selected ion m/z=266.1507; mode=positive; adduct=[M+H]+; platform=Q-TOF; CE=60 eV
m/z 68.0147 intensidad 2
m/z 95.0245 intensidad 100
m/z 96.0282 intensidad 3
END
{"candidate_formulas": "C13H19N3O3 (+2.9 ppm), C8H20ClN7O (+6.2 ppm), C10H23N3O3S (-9.8 ppm); 11 CHNOPSFCl formulas within 10 ppm", "formula": "C13H19N3O3", "fragments": "95.0245 C4H3N2O+", "smiles": "CCN(C(=O)c1cnn(CC2CC2)c1)C(C)C(=O)O"}
